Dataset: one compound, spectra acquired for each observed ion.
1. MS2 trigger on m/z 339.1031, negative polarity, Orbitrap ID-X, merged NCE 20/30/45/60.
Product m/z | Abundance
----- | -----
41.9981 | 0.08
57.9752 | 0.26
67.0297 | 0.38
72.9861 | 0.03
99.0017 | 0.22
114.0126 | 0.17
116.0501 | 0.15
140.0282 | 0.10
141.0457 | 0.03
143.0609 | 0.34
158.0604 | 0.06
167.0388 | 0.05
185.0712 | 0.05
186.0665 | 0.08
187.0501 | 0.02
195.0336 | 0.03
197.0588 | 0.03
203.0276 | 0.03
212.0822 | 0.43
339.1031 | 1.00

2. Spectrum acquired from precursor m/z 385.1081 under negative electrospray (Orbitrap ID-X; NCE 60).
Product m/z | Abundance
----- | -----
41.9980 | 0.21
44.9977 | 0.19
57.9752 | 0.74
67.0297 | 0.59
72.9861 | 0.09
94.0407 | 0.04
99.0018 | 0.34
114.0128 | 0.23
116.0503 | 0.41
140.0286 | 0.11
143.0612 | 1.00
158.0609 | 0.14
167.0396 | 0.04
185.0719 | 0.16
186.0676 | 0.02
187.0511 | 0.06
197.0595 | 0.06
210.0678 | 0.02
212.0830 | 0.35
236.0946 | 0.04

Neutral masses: 340.1104 from 339.1031 as [M-H]-; 340.1099 from 385.1081 as [M+HCOO]-.
Q: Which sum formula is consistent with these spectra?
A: C16H16N6OS
Q: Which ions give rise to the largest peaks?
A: from the [M+HCOO]- precursor, 212.0830 C12H10N3O-, 143.0612 C9H7N2-, 116.0503 C8H6N-, 99.0018 C3H3N2S-, 67.0297 C3H3N2-
Q: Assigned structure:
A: Cc1nnc(N2CC(NC(=O)c3cccc(-n4cccn4)c3)C2)s1
